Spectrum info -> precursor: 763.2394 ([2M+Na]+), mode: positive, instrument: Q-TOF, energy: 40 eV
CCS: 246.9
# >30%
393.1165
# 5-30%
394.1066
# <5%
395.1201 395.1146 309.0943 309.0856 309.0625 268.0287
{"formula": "C16H17F3N4O3"}
